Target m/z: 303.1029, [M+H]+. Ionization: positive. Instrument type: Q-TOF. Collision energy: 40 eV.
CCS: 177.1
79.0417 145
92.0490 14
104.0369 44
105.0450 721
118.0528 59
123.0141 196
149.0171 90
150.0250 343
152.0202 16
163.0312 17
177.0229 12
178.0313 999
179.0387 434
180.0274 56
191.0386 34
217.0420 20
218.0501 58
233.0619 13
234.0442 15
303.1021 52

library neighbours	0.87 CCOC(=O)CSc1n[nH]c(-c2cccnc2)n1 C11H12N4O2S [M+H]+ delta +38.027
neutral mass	302.0950
formula	C13H14N6OS
rdbe	10
smiles	CC(C)c1nc(CSc2n[nH]c(-c3cccnc3)n2)no1
